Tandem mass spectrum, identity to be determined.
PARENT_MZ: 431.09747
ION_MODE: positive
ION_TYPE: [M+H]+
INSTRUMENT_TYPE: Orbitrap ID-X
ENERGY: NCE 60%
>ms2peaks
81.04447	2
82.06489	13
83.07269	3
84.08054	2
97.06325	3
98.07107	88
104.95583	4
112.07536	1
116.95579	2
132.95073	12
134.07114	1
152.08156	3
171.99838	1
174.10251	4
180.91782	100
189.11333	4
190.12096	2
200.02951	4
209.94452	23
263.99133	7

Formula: C17H23ClN4O3S2
Rdbe: 8
Smiles: Cc1cc(NC(=O)C2CCN(S(=O)(=O)c3ccc(Cl)s3)CC2)n(C(C)C)n1
